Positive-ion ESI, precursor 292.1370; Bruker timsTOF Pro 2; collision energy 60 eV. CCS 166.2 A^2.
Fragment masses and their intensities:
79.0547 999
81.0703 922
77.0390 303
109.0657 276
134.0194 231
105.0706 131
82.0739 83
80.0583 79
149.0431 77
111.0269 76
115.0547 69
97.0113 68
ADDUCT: [M+H]+
NEUTRAL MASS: 291.1293
PRECURSOR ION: C16H22NO2S+
FRAGMENTS: 81.0703 C6H9+, 79.0547 C6H7+, 77.0390 C6H5+
FORMULA: C16H21NO2S
RDBE: 7
GROUPS: amide; thiophene
SMILES: CC1(CNC(=O)C2C3CCCC32)OCCc2sccc21
